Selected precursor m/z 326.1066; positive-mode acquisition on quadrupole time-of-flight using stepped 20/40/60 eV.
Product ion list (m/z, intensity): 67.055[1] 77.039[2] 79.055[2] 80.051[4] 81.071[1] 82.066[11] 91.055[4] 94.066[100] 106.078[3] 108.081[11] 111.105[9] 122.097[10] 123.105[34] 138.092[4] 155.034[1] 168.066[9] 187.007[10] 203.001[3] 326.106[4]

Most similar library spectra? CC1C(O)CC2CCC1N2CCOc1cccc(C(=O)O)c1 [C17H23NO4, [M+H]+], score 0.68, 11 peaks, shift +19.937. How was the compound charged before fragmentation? [M+H]+. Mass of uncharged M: 325.0984. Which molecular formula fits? C15H19NO5S. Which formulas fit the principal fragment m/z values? 187.007 C7H7O4S+, 123.105 C8H13N+, 122.097 C8H12N+, 108.081 C7H10N+, 94.066 C6H8N+. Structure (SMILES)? COC(=O)c1cc(S(=O)(=O)NC2C3C4CCC(C4)C23)c(C)o1.
